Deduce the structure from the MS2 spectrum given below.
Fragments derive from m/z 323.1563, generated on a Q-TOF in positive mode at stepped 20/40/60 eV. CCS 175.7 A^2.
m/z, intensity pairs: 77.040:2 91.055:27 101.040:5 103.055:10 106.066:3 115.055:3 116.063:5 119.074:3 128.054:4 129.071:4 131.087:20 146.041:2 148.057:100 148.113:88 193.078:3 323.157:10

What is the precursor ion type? [M+H]+. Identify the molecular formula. C20H19FN2O. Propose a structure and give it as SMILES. c1(CC(=O)NCC2(c3ccccc3)CC2)c[nH]c2ccc(F)cc12.
